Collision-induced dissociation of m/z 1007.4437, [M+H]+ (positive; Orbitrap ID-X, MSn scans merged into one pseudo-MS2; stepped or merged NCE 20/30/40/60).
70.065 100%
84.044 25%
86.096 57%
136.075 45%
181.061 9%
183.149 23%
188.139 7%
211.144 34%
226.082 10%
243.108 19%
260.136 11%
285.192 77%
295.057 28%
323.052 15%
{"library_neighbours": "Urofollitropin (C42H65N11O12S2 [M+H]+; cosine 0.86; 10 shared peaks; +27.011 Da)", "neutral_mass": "1006.4365", "formula": "C43H66N12O12S2", "diagnostic_ions": "136.075 = tyrosine immonium, 86.096 = leucine/isoleucine immonium, 70.065 = pyrrolinium (proline/pyrrolidine immonium)", "smiles": "CCC(C)C1NC(=O)C(Cc2ccc(O)cc2)NC(=O)C(N)CSSCC(C(=O)N2CCCC2C(=O)NC(CC(C)C)C(=O)NCC(N)=O)NC(=O)C(CC(N)=O)NC(=O)C(CCC(N)=O)NC1=O", "name": "oxystin"}
